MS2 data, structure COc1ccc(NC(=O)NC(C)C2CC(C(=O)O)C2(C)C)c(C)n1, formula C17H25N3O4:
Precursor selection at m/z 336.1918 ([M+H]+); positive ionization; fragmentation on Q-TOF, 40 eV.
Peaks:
S (30-100%):
165.0664 [C8H9N2O2+]
M (5-30%):
124.0636 [C6H8N2O+], 150.0429 [C7H6N2O2+]
W (0-5%):
133.0401 [C7H5N2O+], 139.0871 [C7H11N2O+]
Ion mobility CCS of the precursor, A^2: 183.7
